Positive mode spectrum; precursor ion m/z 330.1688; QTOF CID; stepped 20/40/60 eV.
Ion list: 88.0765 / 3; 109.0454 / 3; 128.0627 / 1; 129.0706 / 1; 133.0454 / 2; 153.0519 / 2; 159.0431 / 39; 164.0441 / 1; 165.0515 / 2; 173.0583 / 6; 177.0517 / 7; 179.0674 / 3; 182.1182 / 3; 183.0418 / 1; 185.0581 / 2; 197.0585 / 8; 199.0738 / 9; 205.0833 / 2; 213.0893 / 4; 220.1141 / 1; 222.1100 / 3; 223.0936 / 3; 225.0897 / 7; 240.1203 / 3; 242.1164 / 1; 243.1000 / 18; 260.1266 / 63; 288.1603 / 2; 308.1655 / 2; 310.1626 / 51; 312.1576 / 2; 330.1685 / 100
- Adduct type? [M+H]+
- exact_mass_neutral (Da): 329.1603
- What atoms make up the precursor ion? C17H23F3NO2+
- Assign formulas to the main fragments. 310.1626 C17H22F2NO2+; 260.1266 C13H17F3NO+; 243.1000 C13H14F3O+; 199.0738 C11H10F3+; 197.0585 C11H8F3+
- What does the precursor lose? FH (hydrogen fluoride) to 310.1626
- Formula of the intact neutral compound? C17H22F3NO2
- Present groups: amide, benzene ring, trifluoromethyl
- Proposed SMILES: CC(C)C(=O)NCC1(c2cccc(C(F)(F)F)c2)CCOCC1
